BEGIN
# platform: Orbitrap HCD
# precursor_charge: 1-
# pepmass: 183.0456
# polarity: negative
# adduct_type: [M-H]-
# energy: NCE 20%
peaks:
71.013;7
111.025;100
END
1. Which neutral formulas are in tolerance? C4H10ClFN4O (+0.9 ppm), C5H8N6S (-1.3 ppm), C12H8O2 (+2.4 ppm), C6H14Cl2N2 (-2.9 ppm), C9H9FO3 (-3.8 ppm); 6 CHNOPSFCl formulas within 5 ppm
2. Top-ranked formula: C9H9FO3
3. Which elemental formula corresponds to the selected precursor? C9H8FO3-
4. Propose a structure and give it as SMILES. CC(Oc1cccc(F)c1)C(=O)O
5. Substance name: 2-(3-fluorophenoxy)propanoic acid
